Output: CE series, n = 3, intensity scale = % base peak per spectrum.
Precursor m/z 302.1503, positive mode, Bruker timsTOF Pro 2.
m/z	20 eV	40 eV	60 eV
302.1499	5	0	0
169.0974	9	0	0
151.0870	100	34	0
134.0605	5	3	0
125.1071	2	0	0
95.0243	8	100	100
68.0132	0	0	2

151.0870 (C8H11N2O+) is most intense at low collision energy but is overtaken by 95.0243 (C4H3N2O+) at high collision energy.
Adduct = [M+H]+
Formula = C16H19N3O3
Smiles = CC(C)Cn1cc(C(=O)Nc2ccccc2CC(=O)O)cn1
